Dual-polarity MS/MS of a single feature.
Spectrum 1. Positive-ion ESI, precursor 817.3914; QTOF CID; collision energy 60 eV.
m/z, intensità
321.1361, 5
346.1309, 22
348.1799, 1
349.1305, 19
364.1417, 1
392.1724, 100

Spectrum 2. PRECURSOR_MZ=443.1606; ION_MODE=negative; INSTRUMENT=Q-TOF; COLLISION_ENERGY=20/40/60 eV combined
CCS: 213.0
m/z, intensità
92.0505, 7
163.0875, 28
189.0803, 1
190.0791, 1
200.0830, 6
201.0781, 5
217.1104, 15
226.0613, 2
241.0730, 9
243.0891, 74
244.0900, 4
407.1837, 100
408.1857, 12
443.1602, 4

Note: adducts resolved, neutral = 408.1921 from 817.3914 as [2M+H]+; 408.1912 from 443.1606 as [M+Cl]-.
What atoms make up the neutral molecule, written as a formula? C21H24N6O3
Formula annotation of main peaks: from the [2M+H]+ precursor, 392.1724 C21H22N5O3+; 349.1305 C19H17N4O3+; 346.1309 C19H16N5O2+; 321.1361 C18H17N4O2+
Substance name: 6-(2-{[3-(ethylcarbamoyl)phenyl]carbamoyl}ethyl)-5,7-dimethylpyrazolo[1,5-a]pyrimidine-3-carboxamide
Structural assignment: CCNC(=O)c1cccc(NC(=O)CCc2c(C)nc3c(C(N)=O)cnn3c2C)c1
